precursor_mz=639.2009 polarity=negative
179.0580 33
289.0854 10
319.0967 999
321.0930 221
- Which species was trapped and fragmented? [2M-H]-
- Neutral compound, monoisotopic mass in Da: 320.1040
- Give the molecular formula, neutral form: C15H17ClN4O2
- Precursor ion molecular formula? C30H33Cl2N8O4-
- How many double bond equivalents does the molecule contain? 9
- Which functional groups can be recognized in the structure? amide; benzene ring; aryl chloride
- Inferred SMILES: Cc1cc(Cl)c(C(=O)NC2CCOC2c2ncn[nH]2)cc1C
- What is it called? 2-chloro-4,5-dimethyl-N-[(2R,3S)-2-(1H-1,2,4-triazol-5-yl)oxolan-3-yl]benzamide
- Instrument: Bruker timsTOF Pro 2
- Energy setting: 40 eV
- Collision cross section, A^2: 234.4
